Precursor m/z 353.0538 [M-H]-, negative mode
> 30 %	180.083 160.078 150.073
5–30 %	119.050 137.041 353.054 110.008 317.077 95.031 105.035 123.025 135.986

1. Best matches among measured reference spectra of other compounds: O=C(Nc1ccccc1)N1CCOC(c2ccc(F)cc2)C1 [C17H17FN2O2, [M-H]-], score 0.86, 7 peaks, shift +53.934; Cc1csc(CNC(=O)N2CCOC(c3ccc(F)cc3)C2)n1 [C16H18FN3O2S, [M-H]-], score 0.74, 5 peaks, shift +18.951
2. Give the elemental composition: C16H16ClFN2O2S
3. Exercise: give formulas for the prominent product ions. 317.077 C16H14FN2O2S-, 180.083 C10H11FNO-, 150.073 C9H9FN-, 137.041 C8H6FO-, 119.050 C8H7O-
4. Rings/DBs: 9
5. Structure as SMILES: c1cc(C2CN(C(=O)NCc3ccc(Cl)s3)CCO2)ccc1F
6. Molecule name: N-[(5-chlorothiophen-2-yl)methyl]-2-(4-fluorophenyl)morpholine-4-carboxamide
7. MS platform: Bruker timsTOF Pro 2
8. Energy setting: 20/40/60 eV combined
9. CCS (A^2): 182.4
